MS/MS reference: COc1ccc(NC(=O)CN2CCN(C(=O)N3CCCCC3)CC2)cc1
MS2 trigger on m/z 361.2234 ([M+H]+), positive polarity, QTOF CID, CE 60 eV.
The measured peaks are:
mz 69.070 abund 17.4, mz 70.029 abund 12.2, mz 70.065 abund 9.5, mz 84.068 abund 7.9, mz 84.081 abund 15.4, mz 97.076 abund 10.3, mz 99.092 abund 55.9, mz 104.050 abund 3.8, mz 109.066 abund 4.8, mz 112.076 abund 100.0
mz 113.072 abund 4.8, mz 121.052 abund 8.2, mz 122.060 abund 9.1, mz 125.072 abund 69.0, mz 133.053 abund 4.8, mz 135.069 abund 6.6, mz 136.076 abund 24.1, mz 149.048 abund 7.0, mz 150.092 abund 24.7, mz 155.119 abund 4.7
